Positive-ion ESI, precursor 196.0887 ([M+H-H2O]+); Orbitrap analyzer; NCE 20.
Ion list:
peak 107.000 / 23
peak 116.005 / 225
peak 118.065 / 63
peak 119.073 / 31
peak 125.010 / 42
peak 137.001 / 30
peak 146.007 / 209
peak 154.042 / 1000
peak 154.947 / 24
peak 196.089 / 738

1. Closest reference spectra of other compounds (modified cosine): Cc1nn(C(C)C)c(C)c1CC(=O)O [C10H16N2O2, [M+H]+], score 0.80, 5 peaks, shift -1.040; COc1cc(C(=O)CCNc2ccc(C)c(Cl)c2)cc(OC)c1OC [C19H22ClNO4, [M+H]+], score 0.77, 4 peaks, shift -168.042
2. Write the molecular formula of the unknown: C11H16ClNO
3. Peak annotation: 154.042 C8H9ClN+, 119.073 C8H9N+, 118.065 C8H8N+
4. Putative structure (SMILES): CC(C)NCC(O)c1ccccc1Cl
5. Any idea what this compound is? Clorprenaline
